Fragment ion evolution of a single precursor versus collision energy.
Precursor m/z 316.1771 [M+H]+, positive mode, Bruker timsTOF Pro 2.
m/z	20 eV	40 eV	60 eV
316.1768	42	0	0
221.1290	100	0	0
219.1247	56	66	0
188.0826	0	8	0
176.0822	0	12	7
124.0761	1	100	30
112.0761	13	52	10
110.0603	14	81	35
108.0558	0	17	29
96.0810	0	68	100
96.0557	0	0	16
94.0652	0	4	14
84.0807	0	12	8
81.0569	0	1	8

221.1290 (C12H17N2O2+) rules the low-energy spectrum, and 96.0810 (C6H10N+) rules the high-energy one.
Fragments	221.1290 C12H17N2O2+; 219.1247 C11H15N4O+; 176.0822 C9H10N3O+; 124.0761 C7H10NO+; 112.0761 C6H10NO+; 110.0603 C6H8NO+; 108.0558 C5H6N3+; 96.0810 C6H10N+
Formula	C16H21N5O2
Smiles	C1CC(C(=O)Nc2ncccn2)CCN1Cc1nc(C)c(C)o1
